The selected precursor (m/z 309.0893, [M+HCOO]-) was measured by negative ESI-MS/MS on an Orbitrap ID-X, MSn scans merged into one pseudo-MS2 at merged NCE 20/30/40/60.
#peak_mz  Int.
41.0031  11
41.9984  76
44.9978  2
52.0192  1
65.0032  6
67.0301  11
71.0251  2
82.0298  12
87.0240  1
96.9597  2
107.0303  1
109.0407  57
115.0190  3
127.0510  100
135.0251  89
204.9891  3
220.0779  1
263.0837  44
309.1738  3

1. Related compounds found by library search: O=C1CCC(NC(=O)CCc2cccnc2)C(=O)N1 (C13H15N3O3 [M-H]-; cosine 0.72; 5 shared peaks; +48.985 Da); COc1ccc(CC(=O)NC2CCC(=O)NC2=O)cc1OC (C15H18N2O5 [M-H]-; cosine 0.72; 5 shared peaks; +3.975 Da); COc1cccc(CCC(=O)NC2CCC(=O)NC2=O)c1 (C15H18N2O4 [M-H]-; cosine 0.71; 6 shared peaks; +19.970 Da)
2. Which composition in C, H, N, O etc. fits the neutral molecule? C13H13FN2O3
3. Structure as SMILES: O=C1CCC(NC(=O)Cc2ccc(F)cc2)C(=O)N1
